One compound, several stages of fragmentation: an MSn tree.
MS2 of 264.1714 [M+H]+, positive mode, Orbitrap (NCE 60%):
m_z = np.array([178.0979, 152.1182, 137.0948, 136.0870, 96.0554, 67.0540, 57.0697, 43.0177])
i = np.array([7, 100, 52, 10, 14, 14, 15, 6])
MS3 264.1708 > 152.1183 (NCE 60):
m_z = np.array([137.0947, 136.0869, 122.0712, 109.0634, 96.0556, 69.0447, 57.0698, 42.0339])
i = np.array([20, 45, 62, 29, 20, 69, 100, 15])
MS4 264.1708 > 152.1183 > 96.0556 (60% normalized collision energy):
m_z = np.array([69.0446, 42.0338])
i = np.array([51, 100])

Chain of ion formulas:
C14H22N3O2+ -(C6H8O2)-> C8H14N3+ -(C4H8)-> C4H6N3+
Formula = C14H21N3O2
Smiles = CC(C)(C)c1ncc(NC(=O)C2CCOCC2)cn1
